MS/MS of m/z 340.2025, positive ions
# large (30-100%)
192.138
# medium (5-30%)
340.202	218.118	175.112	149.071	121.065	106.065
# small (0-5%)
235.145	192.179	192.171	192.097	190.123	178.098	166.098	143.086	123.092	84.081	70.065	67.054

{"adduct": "[M+H]+", "neutral_mass": "339.1947", "formula": "C20H25N3O2", "precursor_ion": "C20H26N3O2+", "fragments": "218.118 C13H16NO2+; 192.138 C12H18NO+; 149.071 C8H9N2O+; 121.065 C8H9O+; 106.065 C7H8N+", "smiles": "n1cccc(CCNC(=O)N2CCCC2Cc2ccccc2OC)c1", "name": "2-[(2-methoxyphenyl)methyl]-N-[2-(pyridin-3-yl)ethyl]pyrrolidine-1-carboxamide", "instrument": "Orbitrap ID-X", "collision_energy": "NCE 30"}
